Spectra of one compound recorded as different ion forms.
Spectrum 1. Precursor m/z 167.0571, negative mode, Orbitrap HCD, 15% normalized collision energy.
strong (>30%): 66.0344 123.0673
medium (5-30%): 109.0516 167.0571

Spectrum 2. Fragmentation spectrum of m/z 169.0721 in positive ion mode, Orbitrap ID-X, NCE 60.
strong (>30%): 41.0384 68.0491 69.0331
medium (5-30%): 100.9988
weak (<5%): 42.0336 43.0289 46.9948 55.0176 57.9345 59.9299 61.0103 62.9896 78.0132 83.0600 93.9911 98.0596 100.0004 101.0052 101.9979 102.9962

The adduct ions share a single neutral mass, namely 168.0644 from 167.0571 as [M-H]-, 168.0648 from 169.0721 as [M+H]+.
Neutral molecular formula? C6H8N4O2. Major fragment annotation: from the [M-H]- precursor, 123.0673 C5H7N4-, 109.0516 C4H5N4-. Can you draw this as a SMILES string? O=C(O)Cn1nnnc1C1CC1.
